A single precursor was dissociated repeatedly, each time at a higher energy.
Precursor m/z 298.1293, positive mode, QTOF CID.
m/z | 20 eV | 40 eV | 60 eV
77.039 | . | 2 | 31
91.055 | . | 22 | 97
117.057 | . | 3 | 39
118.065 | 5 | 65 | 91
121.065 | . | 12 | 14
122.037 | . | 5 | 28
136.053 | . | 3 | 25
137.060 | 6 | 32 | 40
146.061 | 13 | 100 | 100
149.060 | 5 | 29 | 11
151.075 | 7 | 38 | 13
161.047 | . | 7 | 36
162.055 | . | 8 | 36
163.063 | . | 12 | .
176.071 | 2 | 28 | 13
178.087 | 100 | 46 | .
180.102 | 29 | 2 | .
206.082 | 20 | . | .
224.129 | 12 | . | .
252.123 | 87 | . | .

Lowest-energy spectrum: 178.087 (C10H12NO2+) on top. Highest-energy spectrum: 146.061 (C9H8NO+) on top.
{"adduct": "[M+H]+", "fragments": "252.123 C13H18NO4+, 224.129 C12H18NO3+, 206.082 C11H12NO3+, 180.102 C10H14NO2+, 178.087 C10H12NO2+, 176.071 C10H10NO2+, 163.063 C9H9NO2+, 162.055 C9H8NO2+", "formula": "C14H19NO6", "smiles": "CCOCC(=O)NC(Cc1ccc(O)c(OC)c1)C(=O)O", "name": "2-(2-ethoxyacetamido)-3-(4-hydroxy-3-methoxyphenyl)propanoic acid"}
